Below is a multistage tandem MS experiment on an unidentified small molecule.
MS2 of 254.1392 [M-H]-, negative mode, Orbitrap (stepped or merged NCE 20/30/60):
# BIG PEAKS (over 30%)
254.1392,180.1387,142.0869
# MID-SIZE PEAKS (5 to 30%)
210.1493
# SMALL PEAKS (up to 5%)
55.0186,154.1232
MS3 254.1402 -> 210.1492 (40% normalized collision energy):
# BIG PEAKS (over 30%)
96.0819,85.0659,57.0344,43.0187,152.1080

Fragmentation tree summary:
C13H20NO4- -(CO2)-> C12H20NO2-
Identify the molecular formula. C13H21NO4
Proposed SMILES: CC1CCCN(C(=O)C2CCCOC2)C1C(=O)O
What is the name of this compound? 3-methyl-1-(oxane-3-carbonyl)piperidine-2-carboxylic acid
